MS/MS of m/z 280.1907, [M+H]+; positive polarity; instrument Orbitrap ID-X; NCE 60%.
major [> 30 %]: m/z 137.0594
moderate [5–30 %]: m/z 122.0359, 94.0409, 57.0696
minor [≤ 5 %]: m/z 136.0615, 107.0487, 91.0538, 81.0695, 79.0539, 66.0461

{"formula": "C16H25NO3", "smiles": "CCCCCCCC(=O)NCc1ccc(O)c(OC)c1", "name": "N-vanillyloctanamide", "reported_from": "Capsicum annuum"}
